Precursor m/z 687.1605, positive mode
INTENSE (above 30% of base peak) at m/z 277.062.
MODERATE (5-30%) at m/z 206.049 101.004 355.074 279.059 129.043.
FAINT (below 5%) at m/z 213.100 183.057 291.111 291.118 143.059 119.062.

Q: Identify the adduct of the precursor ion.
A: [2M+Na]+
Q: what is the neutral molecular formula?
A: C13H20N2O4S2
Q: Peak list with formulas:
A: 101.004 C2H6NaOS+
Q: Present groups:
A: aniline nitrogen, sulfonamide, benzene ring
Q: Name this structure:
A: N-(2-{[dimethyl(oxo)-lambda6-sulfanylidene]amino}phenyl)-1-(oxolan-2-yl)methanesulfonamide
Q: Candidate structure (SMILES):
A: CS(C)(=O)=Nc1ccccc1NS(=O)(=O)CC1CCCO1
Q: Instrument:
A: Bruker timsTOF Pro 2
Q: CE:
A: 60 eV
Q: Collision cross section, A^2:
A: 246.8
